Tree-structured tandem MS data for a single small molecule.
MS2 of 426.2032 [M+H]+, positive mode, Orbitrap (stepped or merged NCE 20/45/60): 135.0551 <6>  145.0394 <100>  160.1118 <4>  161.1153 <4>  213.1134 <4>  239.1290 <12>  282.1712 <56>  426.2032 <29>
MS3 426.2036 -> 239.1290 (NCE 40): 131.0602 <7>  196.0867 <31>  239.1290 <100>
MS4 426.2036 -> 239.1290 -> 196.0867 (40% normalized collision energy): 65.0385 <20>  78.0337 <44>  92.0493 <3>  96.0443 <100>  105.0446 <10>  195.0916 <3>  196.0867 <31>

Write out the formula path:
C24H24N7O+ -(C10H9N3O)-> C14H15N4+ -(C2H5N)-> C12H10N3+
Formula	C24H23N7O
Smiles	O=C(c1ccc2nc[nH]c2c1)N1CCN(c2nc(-c3ccccn3)nc3c2CCC3)CC1
